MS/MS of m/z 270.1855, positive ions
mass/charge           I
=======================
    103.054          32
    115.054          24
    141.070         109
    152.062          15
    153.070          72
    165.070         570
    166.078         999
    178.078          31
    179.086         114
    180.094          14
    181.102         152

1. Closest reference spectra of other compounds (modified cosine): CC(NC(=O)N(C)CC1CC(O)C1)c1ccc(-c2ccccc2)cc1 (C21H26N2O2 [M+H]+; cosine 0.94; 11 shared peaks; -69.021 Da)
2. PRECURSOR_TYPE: [M+H]+
3. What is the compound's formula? C18H23NO
4. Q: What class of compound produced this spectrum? Diphenylmethanes
5. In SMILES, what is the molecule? Cc1ccccc1C(OCCN(C)C)c1ccccc1
6. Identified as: Lopac-O-3752
7. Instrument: Orbitrap ID-X
8. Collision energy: NCE 60
